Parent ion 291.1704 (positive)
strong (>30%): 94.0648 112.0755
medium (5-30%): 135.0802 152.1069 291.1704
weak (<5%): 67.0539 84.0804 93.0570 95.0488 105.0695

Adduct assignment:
[M+H]+
Formulas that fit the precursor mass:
C16H22N2O3 (+0.3 ppm), C11H23ClN6O (+3.2 ppm), C13H23FN2O4 (-3.7 ppm), C11H22F4N2O2 (+4.8 ppm); 7 CHNOPSFCl formulas within 5 ppm
Formula:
C16H22N2O3
Interpreted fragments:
152.1069 C9H14NO+; 135.0802 C9H11O+; 112.0755 C6H10NO+; 105.0695 C8H9+; 95.0488 C6H7O+; 94.0648 C6H8N+; 84.0804 C5H10N+
Compound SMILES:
COc1cccc(CCNC(=O)C2CC3OCCC3N2)c1
Instrument:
Orbitrap ID-X
Energy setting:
NCE 20/30/60 merged
